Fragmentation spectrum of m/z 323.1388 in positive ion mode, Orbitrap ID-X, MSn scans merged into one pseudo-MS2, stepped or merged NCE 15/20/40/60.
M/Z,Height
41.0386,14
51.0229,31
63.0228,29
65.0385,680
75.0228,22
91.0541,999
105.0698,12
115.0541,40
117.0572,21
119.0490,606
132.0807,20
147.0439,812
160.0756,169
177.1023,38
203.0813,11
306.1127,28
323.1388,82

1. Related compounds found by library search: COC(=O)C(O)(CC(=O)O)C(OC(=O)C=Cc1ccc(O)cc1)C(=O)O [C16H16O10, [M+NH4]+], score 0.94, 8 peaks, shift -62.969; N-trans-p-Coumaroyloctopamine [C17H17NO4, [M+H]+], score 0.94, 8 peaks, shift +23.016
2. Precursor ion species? [M+H]+
3. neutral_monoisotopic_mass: 322.1317
4. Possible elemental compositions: C19H18N2O3 (-0.7 ppm), C7H18F4N8S (+1.2 ppm), C14H27ClN2S2 (+3.4 ppm), C14H21F3N2OS (-3.6 ppm); 24 CHNOPSFCl formulas within 5 ppm
5. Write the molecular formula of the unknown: C19H18N2O3
6. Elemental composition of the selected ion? C19H19N2O3+
7. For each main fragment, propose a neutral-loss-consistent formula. 160.0756 C10H10NO+; 147.0439 C9H7O2+; 119.0490 C8H7O+; 91.0541 C7H7+; 65.0385 C5H5+
8. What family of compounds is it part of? Indoles and derivatives
9. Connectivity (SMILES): O=C(C=Cc1ccc(O)cc1)NCCc1c[nH]c2ccc(O)cc12
10. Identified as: N-(p-Coumaroyl) Serotonin
